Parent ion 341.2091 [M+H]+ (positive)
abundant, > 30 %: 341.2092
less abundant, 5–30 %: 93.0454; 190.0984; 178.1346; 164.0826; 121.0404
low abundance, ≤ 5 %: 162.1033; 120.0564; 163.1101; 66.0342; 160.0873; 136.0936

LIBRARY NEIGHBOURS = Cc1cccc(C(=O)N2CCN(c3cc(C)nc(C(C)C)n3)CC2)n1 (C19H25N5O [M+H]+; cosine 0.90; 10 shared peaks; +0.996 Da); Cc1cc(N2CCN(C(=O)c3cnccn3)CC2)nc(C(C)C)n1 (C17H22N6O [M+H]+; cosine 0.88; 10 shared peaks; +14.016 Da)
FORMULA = C18H24N6O
FRAGMENTS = 190.0984 C10H12N3O+, 178.1346 C10H16N3+, 164.0826 C8H10N3O+, 121.0404 C6H5N2O+, 93.0454 C5H5N2+
SMILES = C(C)(C)c1nc(C)cc(N2CCN(C(=O)c3cnc(C)cn3)CC2)n1
NAME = 4-methyl-6-[4-(5-methylpyrazine-2-carbonyl)piperazin-1-yl]-2-(propan-2-yl)pyrimidine
INSTRUMENT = Bruker timsTOF Pro 2
COLLISION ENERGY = 20/40/60 eV combined
CCS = 191.8
